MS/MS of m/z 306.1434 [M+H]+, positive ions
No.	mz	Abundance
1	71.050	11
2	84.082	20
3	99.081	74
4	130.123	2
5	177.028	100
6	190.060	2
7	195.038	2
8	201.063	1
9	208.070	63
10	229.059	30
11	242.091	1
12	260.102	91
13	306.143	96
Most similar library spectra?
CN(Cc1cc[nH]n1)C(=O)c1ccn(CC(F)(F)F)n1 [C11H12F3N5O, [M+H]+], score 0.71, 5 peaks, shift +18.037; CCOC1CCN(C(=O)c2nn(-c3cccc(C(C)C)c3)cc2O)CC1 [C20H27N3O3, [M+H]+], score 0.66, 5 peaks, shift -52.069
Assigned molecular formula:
C13H18F3N3O2
Ion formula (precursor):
C13H19F3N3O2+
Annotate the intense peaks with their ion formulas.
260.102 C11H13F3N3O+; 177.028 C6H4F3N2O+; 99.081 C6H11O+
Mass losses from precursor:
C2H6O (ethanol) to 260.102
Equivalents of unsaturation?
5
Which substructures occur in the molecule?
amide, pyrazole, trifluoromethyl
Inferred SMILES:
CCOC1CC(N(C)C(=O)c2[nH]nc(C(F)(F)F)c2C)C1
Instrument:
Bruker timsTOF Pro 2
Energy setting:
20 eV
CCS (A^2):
165.2
